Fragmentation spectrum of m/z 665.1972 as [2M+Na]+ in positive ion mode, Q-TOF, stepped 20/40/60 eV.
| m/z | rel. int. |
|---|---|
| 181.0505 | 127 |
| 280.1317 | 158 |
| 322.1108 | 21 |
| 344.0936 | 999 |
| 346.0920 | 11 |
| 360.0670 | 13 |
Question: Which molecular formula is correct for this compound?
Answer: C16H19NO4S
Question: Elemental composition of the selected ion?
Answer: C32H38N2NaO8S2+
Question: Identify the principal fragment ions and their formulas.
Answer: 344.0936 C16H19NNaO4S+
Question: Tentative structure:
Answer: O=S(=O)(CC1CCCCO1)Nc1cccc2cccc(O)c12
